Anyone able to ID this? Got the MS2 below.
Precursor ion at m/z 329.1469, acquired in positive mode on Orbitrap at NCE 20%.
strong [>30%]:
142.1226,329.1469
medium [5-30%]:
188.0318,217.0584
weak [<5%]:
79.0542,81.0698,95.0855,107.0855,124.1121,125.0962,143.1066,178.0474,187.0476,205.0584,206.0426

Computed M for [M+H]+: 329.1469 - 1.0073 = 328.1396
The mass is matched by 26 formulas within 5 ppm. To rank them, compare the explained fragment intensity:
C14H16N8O2 0.0 ppm, 100%
C16H19F3N2O2 -0.7 ppm, 100%
C14H24N4OS2 +1.4 ppm, 98%
Tied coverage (C16H19F3N2O2 / C14H16N8O2). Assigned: C16H19F3N2O2 | -0.7 ppm | RDBE 7
Explaining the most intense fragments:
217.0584 C9H8F3N2O+, loss of C7H12O
188.0318 C8H5F3NO+, loss of C8H15NO
142.1226 C8H16NO+, loss of C8H4F3NO
Annotated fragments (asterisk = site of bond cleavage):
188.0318 *C(=O)Cc1cc(C(F)(F)F)ccn1
142.1226 *N1CC(C2CCOCC2)C1
Formula C16H19F3N2O2 - structure O=C(Cc1cc(C(F)(F)F)ccn1)N1CC(C2CCOCC2)C1.
